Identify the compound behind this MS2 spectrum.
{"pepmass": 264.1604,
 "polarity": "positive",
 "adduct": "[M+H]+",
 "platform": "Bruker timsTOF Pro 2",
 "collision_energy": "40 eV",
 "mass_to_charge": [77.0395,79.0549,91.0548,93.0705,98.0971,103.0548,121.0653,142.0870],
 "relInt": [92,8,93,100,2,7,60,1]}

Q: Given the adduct [M+H]+, what is the neutral mass? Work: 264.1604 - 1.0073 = 263.1531 Da.
Of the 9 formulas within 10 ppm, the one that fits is C15H21NO3 (+3.7 ppm, RDBE 6).
Reading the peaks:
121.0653 C8H9O+, loss of C7H13NO2
103.0548 C8H7+, loss of C7H15NO3
93.0705 C7H9+, loss of C8H13NO3
91.0548 C7H7+, loss of C8H15NO3; benzyl/tropylium
79.0549 C6H7+, loss of C9H15NO3
77.0395 C6H5+, loss of C9H17NO3; phenyl
Identified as 1-{[4-(hydroxymethyl)phenyl]methyl}-5-methylpiperidine-3-carboxylic acid (C15H21NO3); SMILES: CC1CC(C(=O)O)CN(Cc2ccc(CO)cc2)C1
